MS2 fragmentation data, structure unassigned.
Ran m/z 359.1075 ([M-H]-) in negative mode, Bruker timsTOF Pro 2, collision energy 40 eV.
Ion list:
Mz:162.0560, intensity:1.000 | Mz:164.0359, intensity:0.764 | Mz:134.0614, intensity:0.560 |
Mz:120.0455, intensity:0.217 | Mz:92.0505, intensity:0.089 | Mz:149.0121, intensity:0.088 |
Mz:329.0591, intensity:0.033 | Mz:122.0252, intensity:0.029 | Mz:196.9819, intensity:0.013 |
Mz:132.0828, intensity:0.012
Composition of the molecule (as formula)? C18H20N2O4S. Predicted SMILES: N1(S(=O)(=O)c2cc(NC(C)=O)ccc2OC)CCCc2ccccc21.
